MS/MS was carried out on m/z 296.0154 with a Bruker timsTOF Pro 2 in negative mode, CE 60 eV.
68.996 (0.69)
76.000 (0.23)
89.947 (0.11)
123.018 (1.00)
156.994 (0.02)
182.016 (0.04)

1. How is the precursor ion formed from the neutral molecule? [M-H]-
2. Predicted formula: C9H10F3N3OS2
3. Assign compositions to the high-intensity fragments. 76.000 C2F2N-; 68.996 CF3-
4. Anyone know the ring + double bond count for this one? 5
5. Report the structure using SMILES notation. O=C(CSc1nnc(C2CC2)s1)NCC(F)(F)F
